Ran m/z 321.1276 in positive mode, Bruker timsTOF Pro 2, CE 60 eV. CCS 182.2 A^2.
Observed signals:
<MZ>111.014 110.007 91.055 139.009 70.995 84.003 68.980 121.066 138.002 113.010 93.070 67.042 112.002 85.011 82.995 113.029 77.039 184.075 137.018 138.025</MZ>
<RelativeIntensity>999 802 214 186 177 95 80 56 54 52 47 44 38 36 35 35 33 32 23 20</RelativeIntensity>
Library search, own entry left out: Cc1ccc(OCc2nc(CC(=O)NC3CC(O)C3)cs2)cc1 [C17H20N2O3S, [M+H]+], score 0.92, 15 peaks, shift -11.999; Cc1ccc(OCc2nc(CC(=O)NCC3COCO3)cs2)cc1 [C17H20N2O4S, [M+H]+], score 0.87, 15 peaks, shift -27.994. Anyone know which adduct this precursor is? [M+H]+. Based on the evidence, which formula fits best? C16H20N2O3S. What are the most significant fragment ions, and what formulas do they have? 111.014 C5H5NS+; 110.007 C5H4NS+; 91.055 C7H7+. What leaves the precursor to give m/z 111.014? C11H16NO3. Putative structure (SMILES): Cc1ccc(OCc2nc(CC(=O)NCC(C)O)cs2)cc1.
